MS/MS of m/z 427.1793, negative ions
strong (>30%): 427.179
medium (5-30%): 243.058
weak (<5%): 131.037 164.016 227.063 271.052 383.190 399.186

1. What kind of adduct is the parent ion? [M-H]-
2. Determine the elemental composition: C22H28N4O3S
3. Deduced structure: C(CN(CC)CC)CN1C(=O)C(O)=C(C(=O)c2sc(C)nc2C)C1c1ccncc1
4. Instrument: Orbitrap ID-X
5. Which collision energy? NCE 20%
